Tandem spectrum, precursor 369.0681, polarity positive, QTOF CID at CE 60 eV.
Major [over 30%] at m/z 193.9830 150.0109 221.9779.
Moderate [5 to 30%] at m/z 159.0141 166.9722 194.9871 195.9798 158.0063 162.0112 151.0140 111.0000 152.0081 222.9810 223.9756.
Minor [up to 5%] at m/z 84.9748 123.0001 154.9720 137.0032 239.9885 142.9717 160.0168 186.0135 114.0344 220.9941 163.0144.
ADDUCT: [M+H]+
FORMULA: C16H17ClN2O4S
SMILES: COCCN(CC(=O)OC)C(=O)c1csc(-c2ccc(Cl)cc2)n1
